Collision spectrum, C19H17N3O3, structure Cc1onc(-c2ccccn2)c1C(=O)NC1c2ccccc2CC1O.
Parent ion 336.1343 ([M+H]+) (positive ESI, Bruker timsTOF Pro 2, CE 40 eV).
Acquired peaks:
**tall** 105.071 [C8H9+] 133.066 [C9H9O+] 145.040 [C8H5N2O+] 187.051 [C10H7N2O2+]
**medium** 78.035 [C5H4N+] 115.055 [C9H7+] 117.046 [C7H5N2+] 186.067 [C10H8N3O+]
